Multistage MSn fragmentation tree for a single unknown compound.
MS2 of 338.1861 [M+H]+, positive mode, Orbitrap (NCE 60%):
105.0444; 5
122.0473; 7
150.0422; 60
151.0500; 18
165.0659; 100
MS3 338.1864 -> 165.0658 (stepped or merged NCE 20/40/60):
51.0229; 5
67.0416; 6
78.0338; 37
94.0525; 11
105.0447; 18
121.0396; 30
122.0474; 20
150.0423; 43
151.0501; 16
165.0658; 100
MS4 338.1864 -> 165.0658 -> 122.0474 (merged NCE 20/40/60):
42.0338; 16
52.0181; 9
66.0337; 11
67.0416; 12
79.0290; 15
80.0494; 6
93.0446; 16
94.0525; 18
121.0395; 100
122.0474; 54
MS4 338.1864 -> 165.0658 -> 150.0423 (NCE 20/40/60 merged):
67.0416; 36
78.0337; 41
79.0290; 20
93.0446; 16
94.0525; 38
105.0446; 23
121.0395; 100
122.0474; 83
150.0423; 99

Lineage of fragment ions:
C20H24N3O2+ -(C12H15N)-> C8H9N2O2+ -(C2H3O)-> C6H6N2O+
C20H24N3O2+ -(C12H15N)-> C8H9N2O2+ -(CH3)-> C7H6N2O2+
Question: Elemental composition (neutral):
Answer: C20H23N3O2
Question: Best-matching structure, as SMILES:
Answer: COc1ccc(NC(=O)N2CC3(CCC3)C2c2ccccc2)c(C)n1
